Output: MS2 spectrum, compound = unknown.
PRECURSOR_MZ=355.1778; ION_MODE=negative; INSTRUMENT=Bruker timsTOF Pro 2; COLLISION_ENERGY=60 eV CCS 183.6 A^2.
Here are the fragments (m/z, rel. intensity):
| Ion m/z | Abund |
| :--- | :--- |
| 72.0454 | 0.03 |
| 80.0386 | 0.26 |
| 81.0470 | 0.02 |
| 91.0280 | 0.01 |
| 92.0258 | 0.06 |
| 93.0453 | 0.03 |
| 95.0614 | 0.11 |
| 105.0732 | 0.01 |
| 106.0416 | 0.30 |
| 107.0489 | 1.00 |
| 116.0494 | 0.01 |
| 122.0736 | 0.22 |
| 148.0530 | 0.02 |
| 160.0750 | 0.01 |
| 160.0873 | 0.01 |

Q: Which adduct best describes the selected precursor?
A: [M-H]-
Q: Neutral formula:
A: C19H24N4O3
Q: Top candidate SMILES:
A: Cc1ccccc1CN(C)C(=O)C1CCC(C(=O)O)N1c1cnn(C)c1
